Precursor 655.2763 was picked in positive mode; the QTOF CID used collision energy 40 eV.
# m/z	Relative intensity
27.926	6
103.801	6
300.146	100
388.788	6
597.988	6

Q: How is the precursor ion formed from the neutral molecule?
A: [2M+Na]+
Q: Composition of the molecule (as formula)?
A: C17H20N2O4
